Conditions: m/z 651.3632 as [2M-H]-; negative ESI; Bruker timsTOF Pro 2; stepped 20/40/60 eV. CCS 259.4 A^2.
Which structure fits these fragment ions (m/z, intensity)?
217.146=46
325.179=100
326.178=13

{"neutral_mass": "326.1855", "formula": "C17H22N6O", "precursor_ion": "C34H43N12O2-", "smiles": "O=C(Cn1ccnc1)N1CC(c2nc(C3CC3)n[nH]2)C(C2CC2)C1"}
